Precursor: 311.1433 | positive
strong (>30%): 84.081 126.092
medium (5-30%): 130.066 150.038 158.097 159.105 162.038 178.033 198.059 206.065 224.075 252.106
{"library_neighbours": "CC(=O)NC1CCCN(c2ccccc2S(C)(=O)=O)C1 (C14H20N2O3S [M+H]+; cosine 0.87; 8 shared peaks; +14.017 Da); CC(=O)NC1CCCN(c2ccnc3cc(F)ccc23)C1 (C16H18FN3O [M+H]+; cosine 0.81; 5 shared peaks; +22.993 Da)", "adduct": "[M+H]+", "formula": "C15H22N2O3S", "fragments": "252.106 C13H18NO2S+; 224.075 C11H14NO2S+; 198.059 C9H12NO2S+; 162.038 C9H8NS+; 159.105 C11H13N+; 158.097 C11H12N+; 126.092 C7H12NO+; 84.081 C5H10N+", "diagnostic_ions": "84.081 = tetrahydropyridinium (piperidine type)", "name": "N-{1-[2-(ethanesulfonyl)phenyl]piperidin-3-yl}acetamide", "smiles": "CCS(=O)(=O)c1ccccc1N1CCCC(NC(C)=O)C1", "instrument": "Bruker timsTOF Pro 2", "collision_energy": "40 eV", "ccs": "165.0"}
